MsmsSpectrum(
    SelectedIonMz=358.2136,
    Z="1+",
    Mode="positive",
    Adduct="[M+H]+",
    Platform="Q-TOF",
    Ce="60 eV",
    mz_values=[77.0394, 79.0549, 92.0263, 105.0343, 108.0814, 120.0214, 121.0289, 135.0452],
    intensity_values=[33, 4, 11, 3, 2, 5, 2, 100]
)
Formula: C20H27N3O3
Smiles: C1CC(c2noc(-c3ccccc3OC)n2)CCN1CCOC1CCC1
Name: 1-(2-cyclobutoxyethyl)-4-[5-(2-methoxyphenyl)-1,2,4-oxadiazol-3-yl]piperidine
